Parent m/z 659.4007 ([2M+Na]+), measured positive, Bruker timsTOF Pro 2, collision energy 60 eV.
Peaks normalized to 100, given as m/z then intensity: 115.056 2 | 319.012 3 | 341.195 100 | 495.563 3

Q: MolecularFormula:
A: C17H26N4O2
Q: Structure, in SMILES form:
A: Cc1ncc(C(=O)N2CCC3OCCN(C)C3C2)c(C(C)C)n1
